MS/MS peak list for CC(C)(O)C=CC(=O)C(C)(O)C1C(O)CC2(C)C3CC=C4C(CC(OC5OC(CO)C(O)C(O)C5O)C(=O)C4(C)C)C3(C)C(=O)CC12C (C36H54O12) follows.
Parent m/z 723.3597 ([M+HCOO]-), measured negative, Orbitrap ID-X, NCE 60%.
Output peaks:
strong (>30%): 59.013 [C2H3O2-] 71.013 [C3H3O2-] 85.029 [C4H5O2-] 101.024 [C4H5O3-] 165.092 [C10H13O2-]
medium (5-30%): 73.029 [C3H5O2-] 87.008 [C3H3O3-] 89.024 [C3H5O3-] 113.024 [C5H5O3-] 135.081 [C9H11O-] 137.061 [C8H9O2-] 205.123 [C13H17O2-]
